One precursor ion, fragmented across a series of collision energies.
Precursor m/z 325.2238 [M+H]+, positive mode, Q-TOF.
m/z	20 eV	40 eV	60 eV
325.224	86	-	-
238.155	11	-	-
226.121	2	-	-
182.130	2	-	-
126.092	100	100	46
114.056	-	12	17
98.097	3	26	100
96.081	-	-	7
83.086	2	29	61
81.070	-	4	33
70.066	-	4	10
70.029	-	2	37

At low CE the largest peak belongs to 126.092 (C7H12NO+); by high CE, 98.097 (C6H12N+) is largest.
Fragments: 238.155 C12H20N3O2+; 126.092 C7H12NO+; 114.056 C5H8NO2+; 98.097 C6H12N+; 83.086 C6H11+; 81.070 C6H9+; 70.066 C4H8N+; 70.029 C3H4NO+
Formula: C16H28N4O3
Smiles: O=C(N1CCCCCC1)N1CCN(C(=O)N2CCOCC2)CC1
